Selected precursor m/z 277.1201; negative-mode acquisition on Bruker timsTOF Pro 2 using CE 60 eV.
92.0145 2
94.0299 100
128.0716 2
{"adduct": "[M-H]-", "neutral_mass": "278.1267", "candidate_formulas": "C14H18N2O4 (+2.6 ppm), C13H23ClO4 (-4.0 ppm), C14H18F4O (-7.2 ppm), C14H19ClN4 (-8.8 ppm), C14H21ClF2O (+8.9 ppm); 20 CHNOPSFCl formulas within 10 ppm", "formula": "C14H18N2O4", "smiles": "O=C(CCn1ccccc1=O)NC1CCCC1C(=O)O"}
